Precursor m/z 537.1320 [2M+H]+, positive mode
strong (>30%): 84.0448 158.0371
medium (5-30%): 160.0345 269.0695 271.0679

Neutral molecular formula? C12H13ClN2O3. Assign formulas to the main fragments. 269.0695 C12H14ClN2O3+; 158.0371 C7H9ClNO+; 84.0448 C4H6NO+. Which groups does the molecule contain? amide, lactam, methoxy, benzene ring, aryl chloride. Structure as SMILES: COc1ccc(Cl)cc1NC(=O)C1CCC(=O)N1. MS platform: Bruker timsTOF Pro 2. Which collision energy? 40 eV. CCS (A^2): 209.8.
